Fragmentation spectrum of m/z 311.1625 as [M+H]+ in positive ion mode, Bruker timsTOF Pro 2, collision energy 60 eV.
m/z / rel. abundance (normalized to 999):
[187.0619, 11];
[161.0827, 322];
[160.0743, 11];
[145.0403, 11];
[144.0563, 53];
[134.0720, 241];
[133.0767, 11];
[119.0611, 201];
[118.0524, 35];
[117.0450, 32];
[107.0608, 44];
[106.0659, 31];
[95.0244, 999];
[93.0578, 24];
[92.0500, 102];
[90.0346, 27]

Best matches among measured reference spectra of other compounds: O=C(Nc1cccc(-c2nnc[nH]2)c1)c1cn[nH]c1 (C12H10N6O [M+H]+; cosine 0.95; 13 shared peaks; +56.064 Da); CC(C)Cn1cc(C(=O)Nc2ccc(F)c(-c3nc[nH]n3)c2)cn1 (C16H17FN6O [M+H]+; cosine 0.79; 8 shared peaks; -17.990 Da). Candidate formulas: C13H27FN2OS2 (+1.1 ppm), C16H18N6O (+3.3 ppm), C15H22N2O5 (+7.6 ppm), C13H22N6OS (-7.6 ppm), C17H23FO4 (-9.1 ppm); 32 CHNOPSFCl formulas within 10 ppm. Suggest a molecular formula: C16H18N6O. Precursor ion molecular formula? C16H19N6O+. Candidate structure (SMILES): CC(C)(C)n1cc(C(=O)Nc2cccc(-c3nnc[nH]3)c2)cn1.
